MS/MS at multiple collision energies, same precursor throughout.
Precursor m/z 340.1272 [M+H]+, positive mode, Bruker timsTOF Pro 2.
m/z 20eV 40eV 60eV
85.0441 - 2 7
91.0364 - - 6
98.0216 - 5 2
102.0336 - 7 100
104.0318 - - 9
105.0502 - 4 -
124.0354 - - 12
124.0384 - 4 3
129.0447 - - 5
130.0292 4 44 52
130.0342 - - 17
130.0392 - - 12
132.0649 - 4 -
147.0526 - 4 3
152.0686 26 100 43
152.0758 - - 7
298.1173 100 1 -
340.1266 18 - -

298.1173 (C14H15F3N3O+) dominates at low energy and 102.0336 (C7H4N+) at high energy.
Which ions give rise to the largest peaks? 298.1173 C14H15F3N3O+; 152.0686 C6H9F3N+; 130.0292 C8H4NO+; 124.0354 C4H5F3N+; 102.0336 C7H4N+
Top-ranked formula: C16H16F3N3O2
Which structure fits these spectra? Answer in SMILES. CC(=O)N1CC(NC(=O)c2cccc(C#N)c2)CCC1C(F)(F)F
